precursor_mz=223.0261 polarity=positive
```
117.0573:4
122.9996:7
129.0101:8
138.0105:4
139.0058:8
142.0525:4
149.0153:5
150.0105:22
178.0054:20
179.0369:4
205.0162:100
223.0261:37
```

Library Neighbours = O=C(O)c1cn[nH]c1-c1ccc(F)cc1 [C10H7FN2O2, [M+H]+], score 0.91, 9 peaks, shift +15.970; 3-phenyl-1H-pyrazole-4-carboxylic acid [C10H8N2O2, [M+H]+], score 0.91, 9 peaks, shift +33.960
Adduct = [M+H]+
Neutral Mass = 222.0196
Candidate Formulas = C8H3FN4O3 (-0.4 ppm), C6H5F3N4S (+0.5 ppm), C10H7ClN2O2 (-3.5 ppm), C7H10O6S (-4.4 ppm); 8 CHNOPSFCl formulas within 5 ppm
Formula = C10H7ClN2O2
Fragments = 205.0162 C10H6ClN2O+; 179.0369 C9H8ClN2+; 142.0525 C9H6N2+
Smiles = O=C(O)c1cn[nH]c1-c1ccc(Cl)cc1
Instrument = Orbitrap ID-X
Collision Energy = stepped or merged NCE 20/30/60
